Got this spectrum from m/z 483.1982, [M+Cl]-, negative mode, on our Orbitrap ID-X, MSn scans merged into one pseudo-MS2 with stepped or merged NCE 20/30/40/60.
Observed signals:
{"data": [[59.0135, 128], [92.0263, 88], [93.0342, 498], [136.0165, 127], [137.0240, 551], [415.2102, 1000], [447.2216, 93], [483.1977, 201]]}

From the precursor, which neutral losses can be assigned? ClH (hydrogen chloride) to 447.2216
What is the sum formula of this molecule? C21H36O10
Pathway/superclass/class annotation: Terpenoids; Monoterpenoids
Give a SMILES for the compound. CC(C)=CCCC(C)=CCOC1OC(COC2OCC(O)(CO)C2O)C(O)C(O)C1O
